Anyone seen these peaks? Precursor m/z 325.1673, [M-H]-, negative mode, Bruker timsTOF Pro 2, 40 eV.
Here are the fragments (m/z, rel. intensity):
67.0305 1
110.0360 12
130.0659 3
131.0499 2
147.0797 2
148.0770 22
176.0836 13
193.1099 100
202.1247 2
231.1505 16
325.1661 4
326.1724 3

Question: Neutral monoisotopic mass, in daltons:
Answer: 326.1743
Question: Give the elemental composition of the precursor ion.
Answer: C18H21N4O2-
Question: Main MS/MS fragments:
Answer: 231.1505 C14H19N2O-; 193.1099 C9H13N4O-; 176.0836 C9H10N3O-; 148.0770 C9H10NO-; 110.0360 C4H4N3O-
Question: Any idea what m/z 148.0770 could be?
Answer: C9H10NO-
Question: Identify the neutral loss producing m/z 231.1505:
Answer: C4H2N2O
Question: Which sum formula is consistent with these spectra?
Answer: C18H22N4O2
Question: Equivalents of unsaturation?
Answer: 10
Question: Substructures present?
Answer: amide, benzene ring, piperidine, pyrazole
Question: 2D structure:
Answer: O=C(CCc1ccccc1)NC1CCN(C(=O)c2cc[nH]n2)CC1
Question: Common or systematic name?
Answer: 3-phenyl-N-[1-(1H-pyrazole-3-carbonyl)piperidin-4-yl]propanamide
